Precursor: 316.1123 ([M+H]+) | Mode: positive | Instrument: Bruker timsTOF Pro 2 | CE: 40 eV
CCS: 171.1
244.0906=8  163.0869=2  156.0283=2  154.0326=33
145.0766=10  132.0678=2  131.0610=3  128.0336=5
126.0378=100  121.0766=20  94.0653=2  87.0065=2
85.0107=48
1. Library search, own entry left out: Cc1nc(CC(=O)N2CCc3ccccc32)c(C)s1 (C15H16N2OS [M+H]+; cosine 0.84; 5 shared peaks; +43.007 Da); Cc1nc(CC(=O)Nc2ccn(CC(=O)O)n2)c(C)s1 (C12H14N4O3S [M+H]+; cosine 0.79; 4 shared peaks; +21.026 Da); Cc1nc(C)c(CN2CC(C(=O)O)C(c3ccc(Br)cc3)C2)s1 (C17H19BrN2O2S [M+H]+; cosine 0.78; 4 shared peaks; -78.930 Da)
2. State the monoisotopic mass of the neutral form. 315.1041
3. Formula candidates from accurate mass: C10H23Cl2N5S (-0.3 ppm), C24H13N (+0.7 ppm), C16H17N3O2S (+2.8 ppm), C16H14FN3O3 (+9.9 ppm); 49 CHNOPSFCl formulas within 10 ppm
4. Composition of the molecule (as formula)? C16H17N3O2S
5. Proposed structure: c1ccc2c(c1)NC(=O)CCN2C(=O)Cc1nc(C)sc1C
